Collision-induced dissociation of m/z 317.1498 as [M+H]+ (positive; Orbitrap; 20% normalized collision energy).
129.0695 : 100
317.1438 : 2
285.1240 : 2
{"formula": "C17H20N2O4", "precursor_ion": "C17H21N2O4+", "rdbe": "9", "smiles": "COC1(CNC(=O)CN2C(=O)CCC2=O)Cc2ccccc2C1"}
